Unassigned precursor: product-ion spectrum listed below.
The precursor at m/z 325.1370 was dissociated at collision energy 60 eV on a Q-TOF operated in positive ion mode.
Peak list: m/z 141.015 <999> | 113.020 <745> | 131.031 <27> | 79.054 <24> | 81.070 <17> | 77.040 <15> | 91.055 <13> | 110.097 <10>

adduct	[M+H]+
formula	C16H18F2N2O3
smiles	O=C(NCC(=O)N1CC2(CCOCC2)C1)c1cc(F)cc(F)c1
name	3,5-difluoro-N-(2-{7-oxa-2-azaspiro[3.5]nonan-2-yl}-2-oxoethyl)benzamide
